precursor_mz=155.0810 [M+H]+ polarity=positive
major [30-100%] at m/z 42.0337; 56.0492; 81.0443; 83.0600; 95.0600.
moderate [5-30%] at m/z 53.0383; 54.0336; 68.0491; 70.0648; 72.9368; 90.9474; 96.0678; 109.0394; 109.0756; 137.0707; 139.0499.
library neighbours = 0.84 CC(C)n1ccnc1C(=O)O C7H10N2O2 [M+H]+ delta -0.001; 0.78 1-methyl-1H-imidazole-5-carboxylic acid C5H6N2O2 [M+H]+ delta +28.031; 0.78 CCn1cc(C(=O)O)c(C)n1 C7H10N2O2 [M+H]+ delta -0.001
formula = C7H10N2O2
precursor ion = C7H11N2O2+
fragments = 95.0600 C5H7N2+; 83.0600 C4H7N2+; 81.0443 C4H5N2+
groups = carboxylic acid, pyrazole
smiles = n1cc(C(=O)O)c(CC)n1C
instrument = Orbitrap ID-X
collision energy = NCE 60
